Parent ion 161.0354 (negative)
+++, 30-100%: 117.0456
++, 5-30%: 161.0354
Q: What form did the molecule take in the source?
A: [M-H]-
Q: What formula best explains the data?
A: C8H6N2O2
Q: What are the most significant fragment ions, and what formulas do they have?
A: 117.0456 C7H5N2-
Q: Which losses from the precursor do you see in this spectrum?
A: CO2 (carbon dioxide) to 117.0456
Q: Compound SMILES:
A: O=C(O)c1ccc2nccn2c1
Q: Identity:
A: Imidazo[1,2-a]pyridine-6-carboxylic acid
Q: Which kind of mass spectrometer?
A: Orbitrap ID-X
Q: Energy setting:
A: NCE 20%
